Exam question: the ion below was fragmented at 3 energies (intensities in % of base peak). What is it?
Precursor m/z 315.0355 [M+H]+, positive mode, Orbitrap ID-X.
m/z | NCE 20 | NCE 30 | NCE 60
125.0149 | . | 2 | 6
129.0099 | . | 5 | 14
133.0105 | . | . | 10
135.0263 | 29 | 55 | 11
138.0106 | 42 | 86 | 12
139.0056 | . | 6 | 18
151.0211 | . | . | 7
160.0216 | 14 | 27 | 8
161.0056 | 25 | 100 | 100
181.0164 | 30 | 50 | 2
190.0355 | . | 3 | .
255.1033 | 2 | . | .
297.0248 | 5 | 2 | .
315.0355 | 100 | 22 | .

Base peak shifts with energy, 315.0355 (C16H12ClN2OS+) first, then 161.0056 (C9H5OS+) at the top of the ramp.
Determine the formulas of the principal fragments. 181.0164 C8H6ClN2O+, 161.0056 C9H5OS+, 160.0216 C9H6NS+, 138.0106 C7H5ClN+, 135.0263 C8H7S+
Elemental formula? C16H11ClN2OS
Any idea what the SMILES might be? O=C(NN=Cc1cccc(Cl)c1)c1csc2ccccc12
